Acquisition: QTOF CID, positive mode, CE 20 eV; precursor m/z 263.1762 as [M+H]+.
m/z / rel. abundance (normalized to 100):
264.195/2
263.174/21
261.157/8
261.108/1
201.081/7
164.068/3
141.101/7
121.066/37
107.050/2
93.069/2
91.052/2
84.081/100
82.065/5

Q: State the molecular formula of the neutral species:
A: C15H22N2O2
Q: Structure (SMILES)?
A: O(CC)C(CNC(=O)N1CCCC1)c1ccccc1
